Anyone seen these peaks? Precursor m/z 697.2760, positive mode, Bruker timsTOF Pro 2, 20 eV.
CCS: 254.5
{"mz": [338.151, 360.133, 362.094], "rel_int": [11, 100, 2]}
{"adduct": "[2M+Na]+", "formula": "C19H19N3O3", "fragments": "360.133 C19H19N3NaO3+", "rdbe": "12"}
